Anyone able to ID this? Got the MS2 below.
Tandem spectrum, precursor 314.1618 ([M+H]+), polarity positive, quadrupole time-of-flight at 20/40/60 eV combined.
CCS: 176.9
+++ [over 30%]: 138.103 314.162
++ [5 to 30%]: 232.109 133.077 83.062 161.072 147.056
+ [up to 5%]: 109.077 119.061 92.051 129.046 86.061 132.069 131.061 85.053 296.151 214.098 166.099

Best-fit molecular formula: C16H19N5O2. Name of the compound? 4-(2-{[2-(4-methyl-1H-pyrazol-1-yl)ethyl]amino}acetyl)-1,2,3,4-tetrahydroquinoxalin-2-one. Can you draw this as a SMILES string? Cc1cnn(CCNCC(=O)N2CC(=O)Nc3ccccc32)c1.
